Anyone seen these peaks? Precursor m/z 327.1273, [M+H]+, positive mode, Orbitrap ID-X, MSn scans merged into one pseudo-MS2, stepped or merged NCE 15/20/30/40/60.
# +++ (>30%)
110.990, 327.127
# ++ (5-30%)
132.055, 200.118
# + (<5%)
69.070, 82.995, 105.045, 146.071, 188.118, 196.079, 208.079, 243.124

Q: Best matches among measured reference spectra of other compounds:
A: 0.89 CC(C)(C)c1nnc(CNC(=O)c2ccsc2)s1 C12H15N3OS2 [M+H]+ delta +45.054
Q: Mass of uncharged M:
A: 326.1201
Q: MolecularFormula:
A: C17H18N4OS
Q: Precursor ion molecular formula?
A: C17H19N4OS+
Q: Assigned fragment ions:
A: 200.118 C12H14N3+; 132.055 C7H6N3+; 110.990 C5H3OS+
Q: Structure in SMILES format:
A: N#Cc1cccnc1N1CCC(CNC(=O)c2cccs2)CC1
